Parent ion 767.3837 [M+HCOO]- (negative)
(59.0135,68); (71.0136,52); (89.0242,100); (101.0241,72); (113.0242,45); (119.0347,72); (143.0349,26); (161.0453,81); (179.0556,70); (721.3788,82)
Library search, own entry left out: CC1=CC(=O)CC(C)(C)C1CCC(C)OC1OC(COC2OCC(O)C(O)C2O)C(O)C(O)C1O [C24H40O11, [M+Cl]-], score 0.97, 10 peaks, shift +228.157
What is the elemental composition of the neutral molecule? C38H58O13
Fragmentation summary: 721.3788 C38H57O13-, 179.0556 C6H11O6-, 161.0453 C6H9O5-, 119.0347 C4H7O4-, 101.0241 C4H5O3-, 89.0242 C3H5O3-, 71.0136 C3H3O2-, 59.0135 C2H3O2-
Diagnostic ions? 113.0242 = hexuronic-acid or hexose ring fragment, 59.0135 = acetate or sugar cross-ring ion
Classification: Triterpenoids
Key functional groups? ester, lactone, alcohol, glycoside
Deduced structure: CC(=O)OC1C(O)CC2(C)C(CCC3(C)C2CC=C2C4C5(CCC(COC6OC(CO)C(O)C(O)C6O)(OC5=O)C4(C)O)C(O)CC23C)C1(C)C
Instrument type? Orbitrap ID-X
Collision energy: NCE 20%
